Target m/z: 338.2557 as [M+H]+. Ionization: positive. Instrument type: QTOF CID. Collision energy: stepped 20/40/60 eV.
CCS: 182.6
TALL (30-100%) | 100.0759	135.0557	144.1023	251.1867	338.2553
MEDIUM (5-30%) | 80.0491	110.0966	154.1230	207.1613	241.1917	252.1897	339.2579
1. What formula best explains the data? C17H31N5O2
2. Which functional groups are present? alcohol; tertiary amine; piperidine; morpholine
3. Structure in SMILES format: Cc1nc(C)n(CC2CCCN(CC(O)CN3CCOCC3)C2)n1
